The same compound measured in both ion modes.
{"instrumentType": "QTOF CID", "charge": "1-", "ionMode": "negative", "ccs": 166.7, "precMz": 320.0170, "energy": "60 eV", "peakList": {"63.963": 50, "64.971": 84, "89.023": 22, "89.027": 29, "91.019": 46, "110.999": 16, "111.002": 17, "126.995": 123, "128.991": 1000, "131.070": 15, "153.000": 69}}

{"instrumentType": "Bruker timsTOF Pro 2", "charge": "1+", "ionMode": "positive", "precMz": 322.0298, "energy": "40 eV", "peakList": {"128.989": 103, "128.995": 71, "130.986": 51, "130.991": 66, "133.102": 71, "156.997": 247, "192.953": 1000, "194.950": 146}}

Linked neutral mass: 321.0243 from 320.0170 as [M-H]-, 321.0225 from 322.0298 as [M+H]+
{"formula": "C12H13ClFNO4S", "fragments": "from the [M-H]- precursor, 128.991 C6H3ClF-; 91.019 C6H3O-; 64.971 HO2S-; 63.963 O2S-", "smiles": "O=C(O)CN(CC1CC1)S(=O)(=O)c1cccc(Cl)c1F"}
